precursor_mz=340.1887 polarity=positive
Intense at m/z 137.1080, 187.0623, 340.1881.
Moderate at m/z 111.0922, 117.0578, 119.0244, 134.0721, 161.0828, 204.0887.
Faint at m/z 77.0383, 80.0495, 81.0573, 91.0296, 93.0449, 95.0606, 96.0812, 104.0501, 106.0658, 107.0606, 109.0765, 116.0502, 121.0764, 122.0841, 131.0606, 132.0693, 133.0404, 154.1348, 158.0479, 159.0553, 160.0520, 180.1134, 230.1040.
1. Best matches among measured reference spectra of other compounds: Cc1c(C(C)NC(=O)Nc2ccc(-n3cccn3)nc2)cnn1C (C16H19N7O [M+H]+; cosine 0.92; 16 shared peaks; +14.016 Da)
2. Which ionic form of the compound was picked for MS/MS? [M+H]+
3. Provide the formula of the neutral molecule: C17H21N7O
4. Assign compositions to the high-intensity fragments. 204.0887 C9H10N5O+; 187.0623 C9H7N4O+; 161.0828 C8H9N4+; 137.1080 C8H13N2+; 134.0721 C7H8N3+; 119.0244 C6H3N2O+; 111.0922 C6H11N2+; 93.0449 C5H5N2+
5. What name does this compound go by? 1-[6-(1H-pyrazol-1-yl)pyridin-3-yl]-3-[1-(1,3,5-trimethyl-1H-pyrazol-4-yl)ethyl]urea
6. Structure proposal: Cc1nn(C)c(C)c1C(C)NC(=O)Nc1ccc(-n2cccn2)nc1
7. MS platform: Bruker timsTOF Pro 2
8. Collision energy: stepped 20/40/60 eV
9. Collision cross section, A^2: 184.3
